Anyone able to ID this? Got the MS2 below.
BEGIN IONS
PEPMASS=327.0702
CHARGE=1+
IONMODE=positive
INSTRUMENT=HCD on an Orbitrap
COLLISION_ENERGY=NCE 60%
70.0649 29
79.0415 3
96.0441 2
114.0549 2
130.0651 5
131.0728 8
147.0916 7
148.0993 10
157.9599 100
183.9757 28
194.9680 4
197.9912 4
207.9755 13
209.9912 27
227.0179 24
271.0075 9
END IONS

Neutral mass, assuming [M+H]+: 327.0702 - 1.0073 = 326.0629 Da.
Allowing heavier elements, C14H19BrN2O2 fits at -0.2 ppm (RDBE 6).
Here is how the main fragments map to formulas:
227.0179 C9H12BrN2+, loss of a Boc group, as isobutene + CO2 (C5H8O2)
209.9912 C9H9BrN+, loss of C5H11NO2
207.9755 C9H7BrN+, loss of C5H13NO2
183.9757 C7H7BrN+, loss of C7H13NO2
157.9599 C5H5BrN+, loss of C9H15NO2
148.0993 C9H12N2+, loss of C5H8BrO2
70.0649 C4H8N+, loss of C10H12BrNO2; pyrrolinium (proline/pyrrolidine immonium)
Structure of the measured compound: (R)-tert-butyl 2-(5-bromopyridin-3-yl)pyrrolidine-1-carboxylate, C14H19BrN2O2, CC(C)(C)OC(=O)N1CCCC1c1cncc(Br)c1.
